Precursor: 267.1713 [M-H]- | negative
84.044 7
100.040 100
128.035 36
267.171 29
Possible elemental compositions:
C12H26F2N2S (+0.4 ppm), C14H24N2O3 (-0.4 ppm), C7H21FN8O2 (+5.3 ppm), C10H20N8O (+9.6 ppm), C12H21FN6 (-9.7 ppm); 11 CHNOPSFCl formulas within 10 ppm
Provide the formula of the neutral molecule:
C14H24N2O3
Structure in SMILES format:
CN(CC(=O)O)CC(=O)N1CCCC2CCCCC21
Which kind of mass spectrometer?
Bruker timsTOF Pro 2
Which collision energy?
20/40/60 eV combined
CCS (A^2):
178.9
